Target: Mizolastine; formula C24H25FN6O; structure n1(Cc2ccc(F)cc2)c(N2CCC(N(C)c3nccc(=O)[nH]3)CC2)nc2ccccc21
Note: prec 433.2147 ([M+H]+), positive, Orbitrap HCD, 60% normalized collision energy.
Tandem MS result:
+++, above 30% of base peak:
109.045
++, 5-30%:
254.109,158.072,160.087,198.103,184.087,132.068,199.111,150.066,165.090,146.071,172.100,119.061,118.053,146.084
+, below 5%:
133.064
